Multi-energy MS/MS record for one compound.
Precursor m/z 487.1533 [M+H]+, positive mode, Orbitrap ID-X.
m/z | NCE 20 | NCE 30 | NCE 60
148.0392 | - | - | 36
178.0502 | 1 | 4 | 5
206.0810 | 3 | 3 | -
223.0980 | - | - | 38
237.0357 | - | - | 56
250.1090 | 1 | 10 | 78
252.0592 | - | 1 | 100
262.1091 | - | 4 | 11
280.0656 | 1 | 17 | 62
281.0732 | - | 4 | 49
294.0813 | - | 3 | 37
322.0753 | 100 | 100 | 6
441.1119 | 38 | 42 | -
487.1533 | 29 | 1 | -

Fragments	441.1119 C23H17N6O2S+, 322.0753 C16H12N5OS+, 294.0813 C15H12N5S+, 280.0656 C14H10N5S+, 250.1090 C14H12N5+, 148.0392 C8H6NO2+
Formula	C25H22N6O3S
Smiles	CCOC(=O)c1ccccc1NC(=O)CSc1nnc2c3cc(-c4ccc(C)cc4)nn3ccn12
